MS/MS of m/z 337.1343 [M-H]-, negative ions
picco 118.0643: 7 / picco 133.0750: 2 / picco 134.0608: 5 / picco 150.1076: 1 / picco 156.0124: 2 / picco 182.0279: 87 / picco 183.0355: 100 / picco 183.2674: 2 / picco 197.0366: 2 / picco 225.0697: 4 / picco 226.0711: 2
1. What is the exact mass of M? 338.1413
2. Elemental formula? C15H22N4O3S
3. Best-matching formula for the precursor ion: C15H21N4O3S-
4. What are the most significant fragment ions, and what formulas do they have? 225.0697 C10H13N2O2S-; 182.0279 C8H8NO2S-
5. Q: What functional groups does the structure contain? tertiary amine, sulfonamide, benzene ring
6. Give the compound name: 4-(1-{methyl[(3-propyl-1,2,4-oxadiazol-5-yl)methyl]amino}ethyl)benzene-1-sulfonamide
7. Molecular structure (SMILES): C(C)Cc1noc(CN(C)C(C)c2ccc(S(N)(=O)=O)cc2)n1
8. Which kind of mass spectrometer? Bruker timsTOF Pro 2
9. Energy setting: 40 eV
10. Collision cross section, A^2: 186.0
